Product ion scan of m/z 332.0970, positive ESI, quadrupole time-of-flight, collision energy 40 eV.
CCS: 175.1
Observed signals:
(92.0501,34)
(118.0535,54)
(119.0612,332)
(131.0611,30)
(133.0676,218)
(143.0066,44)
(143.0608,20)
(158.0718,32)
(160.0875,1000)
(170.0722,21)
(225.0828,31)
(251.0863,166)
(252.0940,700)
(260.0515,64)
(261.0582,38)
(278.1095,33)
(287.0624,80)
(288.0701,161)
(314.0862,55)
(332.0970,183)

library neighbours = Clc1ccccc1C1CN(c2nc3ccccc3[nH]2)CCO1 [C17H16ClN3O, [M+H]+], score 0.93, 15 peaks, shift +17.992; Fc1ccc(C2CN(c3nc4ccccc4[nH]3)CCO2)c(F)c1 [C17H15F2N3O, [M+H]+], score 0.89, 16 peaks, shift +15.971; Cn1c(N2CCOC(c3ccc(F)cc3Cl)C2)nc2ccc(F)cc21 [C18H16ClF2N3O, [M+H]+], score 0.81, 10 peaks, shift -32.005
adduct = [M+H]+
neutral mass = 331.0888
candidate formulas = C14H16ClF2N3O2 (-0.6 ppm), C16H20Cl2FNO (-2.6 ppm), C17H15ClFN3O (+2.9 ppm), C16H15FN3O2P (+3.4 ppm), C20H14ClN3 (+6.3 ppm); 65 CHNOPSFCl formulas within 10 ppm
formula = C17H15ClFN3O
fragments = 288.0701 C15H12ClFN3+, 252.0940 C15H11FN3+, 160.0875 C9H10N3+
smiles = c12ccccc1nc(N1CCOC(c3ccc(F)cc3Cl)C1)[nH]2
